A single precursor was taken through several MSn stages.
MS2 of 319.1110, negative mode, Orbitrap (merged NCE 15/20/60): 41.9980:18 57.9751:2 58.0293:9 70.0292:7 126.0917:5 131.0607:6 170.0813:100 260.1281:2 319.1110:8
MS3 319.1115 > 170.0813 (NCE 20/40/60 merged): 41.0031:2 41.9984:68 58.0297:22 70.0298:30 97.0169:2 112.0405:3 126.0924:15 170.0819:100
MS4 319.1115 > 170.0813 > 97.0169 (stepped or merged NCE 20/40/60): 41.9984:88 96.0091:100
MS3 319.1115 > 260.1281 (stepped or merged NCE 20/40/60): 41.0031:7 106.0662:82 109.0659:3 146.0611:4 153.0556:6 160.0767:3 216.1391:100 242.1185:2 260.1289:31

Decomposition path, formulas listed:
C16H19N2O3S- -(C8H7NS)-> C8H12NO3- -(C4H9O)-> C4H3NO2-
C16H19N2O3S- -(CHNS)-> C15H18NO3-
{"adduct": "[M-H]-", "formula": "C16H20N2O3S", "smiles": "Cc1cccc(NC(=S)NC(=O)CC2CC(C)(C)OC2=O)c1"}
